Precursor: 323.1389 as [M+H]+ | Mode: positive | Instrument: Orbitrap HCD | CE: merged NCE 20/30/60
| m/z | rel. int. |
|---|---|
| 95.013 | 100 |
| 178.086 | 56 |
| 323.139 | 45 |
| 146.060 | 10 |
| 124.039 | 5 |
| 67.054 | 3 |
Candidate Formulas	C19H18N2O3 (-0.4 ppm), C10H20FN6O3P (-0.7 ppm), C11H22N4O5S (+1.7 ppm), C12H24ClN4O2P (-2.8 ppm); 23 CHNOPSFCl formulas within 5 ppm
Formula	C19H18N2O3
Smiles	O=C(c1ccoc1)N1CCC(Oc2cccc3cccnc23)CC1
